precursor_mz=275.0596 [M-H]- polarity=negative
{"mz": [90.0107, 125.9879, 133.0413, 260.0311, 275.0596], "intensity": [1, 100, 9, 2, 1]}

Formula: C14H13ClN2O2
Smiles: COc1cc(Cl)cc(C(=O)Nc2cncc(C)c2)c1
Name: 3-chloro-5-methoxy-N-(5-methylpyridin-3-yl)benzamide
Instrument: Bruker timsTOF Pro 2
Collision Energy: 40 eV
Ccs: 166.7
